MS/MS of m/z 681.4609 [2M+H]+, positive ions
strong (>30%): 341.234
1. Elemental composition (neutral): C20H28N4O
2. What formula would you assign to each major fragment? 341.234 C20H29N4O+
3. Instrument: Bruker timsTOF Pro 2
4. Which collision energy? 20 eV
5. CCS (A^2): 267.1
